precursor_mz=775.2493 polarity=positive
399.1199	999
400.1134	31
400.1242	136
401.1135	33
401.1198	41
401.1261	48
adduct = [2M+Na]+
formula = C18H21ClN4O3
instrument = Bruker timsTOF Pro 2
collision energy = 40 eV
ccs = 272.3
